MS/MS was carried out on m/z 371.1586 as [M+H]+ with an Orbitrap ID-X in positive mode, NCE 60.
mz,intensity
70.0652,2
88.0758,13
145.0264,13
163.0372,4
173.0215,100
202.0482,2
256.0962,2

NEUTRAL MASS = 370.1504
FRAGMENTS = 173.0215 C8H4F3O+; 145.0264 C7H4F3+; 88.0758 C4H10NO+
FORMULA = C18H21F3N2O3
RDBE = 8
SMILES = O=C(c1cccc(C(F)(F)F)c1)N1CCC(C(=O)N2CCOCC2)CC1
